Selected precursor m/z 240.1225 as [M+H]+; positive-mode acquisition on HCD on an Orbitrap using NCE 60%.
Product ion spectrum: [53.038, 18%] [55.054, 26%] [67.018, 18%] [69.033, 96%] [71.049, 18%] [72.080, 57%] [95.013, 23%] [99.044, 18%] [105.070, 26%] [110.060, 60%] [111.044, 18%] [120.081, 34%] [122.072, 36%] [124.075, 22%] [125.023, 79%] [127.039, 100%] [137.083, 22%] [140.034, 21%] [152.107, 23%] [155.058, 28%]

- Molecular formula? C12H17NO4
- Canonical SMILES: COc1cc(C(NC(C)=O)C(C)C)oc(=O)c1
- Common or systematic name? Campyrone C
